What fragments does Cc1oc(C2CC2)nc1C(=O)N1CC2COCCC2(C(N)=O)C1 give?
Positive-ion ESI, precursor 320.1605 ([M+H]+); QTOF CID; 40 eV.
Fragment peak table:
+++ (above 30% of base peak) at m/z 150.0557 [C8H8NO2+].
++ (5-30%) at m/z 80.0504 [C5H6N+]; 108.0445 [C6H6NO+]; 122.0609 [C7H8NO+].
+ (below 5%) at m/z 275.1397 [C15H19N2O3+]; 168.0665 [C8H10NO3+].
CCS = 174.1
